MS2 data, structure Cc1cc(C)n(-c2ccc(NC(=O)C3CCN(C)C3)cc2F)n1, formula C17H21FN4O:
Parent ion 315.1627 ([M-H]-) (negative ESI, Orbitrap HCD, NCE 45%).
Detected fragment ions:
DOMINANT	204.093 [C11H11FN3-] 315.162 [C17H20FN4O-]
INTERMEDIATE	143.061 184.087 [C11H10N3-] 189.070 258.104
MINOR	269.140 [C15H17N4O-]
